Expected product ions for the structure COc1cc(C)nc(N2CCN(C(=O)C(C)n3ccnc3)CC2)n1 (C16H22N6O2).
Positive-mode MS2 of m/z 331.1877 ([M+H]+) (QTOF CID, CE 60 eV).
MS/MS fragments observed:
84.0454=26
123.0561=78
140.0826=26
149.0587=23
152.0825=50
164.0827=37
166.0988=84
192.1138=100
Ion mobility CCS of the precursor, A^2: 181.5
